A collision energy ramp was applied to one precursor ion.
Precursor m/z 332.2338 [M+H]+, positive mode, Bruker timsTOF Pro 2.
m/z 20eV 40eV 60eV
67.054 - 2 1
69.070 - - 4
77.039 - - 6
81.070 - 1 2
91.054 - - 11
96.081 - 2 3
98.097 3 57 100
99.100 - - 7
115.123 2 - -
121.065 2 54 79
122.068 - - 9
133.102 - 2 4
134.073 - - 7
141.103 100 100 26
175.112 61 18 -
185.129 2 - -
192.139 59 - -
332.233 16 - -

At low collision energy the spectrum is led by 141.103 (C7H13N2O+); at high energy, 98.097 (C6H12N+) takes over.
fragments	192.139 C12H18NO+, 175.112 C12H15O+, 141.103 C7H13N2O+, 121.065 C8H9O+, 98.097 C6H12N+, 91.054 C7H7+
formula	C19H29N3O2
smiles	COc1ccc(C2(CNC(=O)NCC3CCNCC3)CCC2)cc1
